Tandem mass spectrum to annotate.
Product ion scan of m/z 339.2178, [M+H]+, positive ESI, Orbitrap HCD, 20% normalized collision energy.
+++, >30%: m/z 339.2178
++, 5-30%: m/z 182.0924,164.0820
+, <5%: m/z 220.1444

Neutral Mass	338.2107
Precursor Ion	C20H27N4O+
Fragments	220.1444 C12H18N3O+, 164.0820 C8H10N3O+
Formula	C20H26N4O
Rdbe	10
Groups	amide; secondary amine; benzene ring; piperidine; pyrazole
Name	4-benzyl-1-{6-methyl-4H,5H,6H,7H-pyrazolo[1,5-a]pyrazine-2-carbonyl}piperidine
Smiles	CC1Cn2nc(C(=O)N3CCC(Cc4ccccc4)CC3)cc2CN1
